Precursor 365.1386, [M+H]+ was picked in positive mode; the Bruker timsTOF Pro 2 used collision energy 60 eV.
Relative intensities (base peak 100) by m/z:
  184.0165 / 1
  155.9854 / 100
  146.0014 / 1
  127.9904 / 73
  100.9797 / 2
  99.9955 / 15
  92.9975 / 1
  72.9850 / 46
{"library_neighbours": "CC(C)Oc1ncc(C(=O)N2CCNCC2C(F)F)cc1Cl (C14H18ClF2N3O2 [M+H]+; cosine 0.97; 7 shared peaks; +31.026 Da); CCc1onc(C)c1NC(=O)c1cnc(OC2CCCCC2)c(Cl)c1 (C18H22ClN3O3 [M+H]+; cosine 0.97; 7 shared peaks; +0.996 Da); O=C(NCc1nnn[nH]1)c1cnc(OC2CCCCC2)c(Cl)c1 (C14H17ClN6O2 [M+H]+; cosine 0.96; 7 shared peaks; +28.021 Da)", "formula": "C17H21ClN4O3", "name": "5-chloro-N-[1-(3-cyclopropyl-1,2,4-oxadiazol-5-yl)-2-methylpropyl]-6-ethoxypyridine-3-carboxamide", "smiles": "CCOc1ncc(C(=O)NC(c2nc(C3CC3)no2)C(C)C)cc1Cl"}
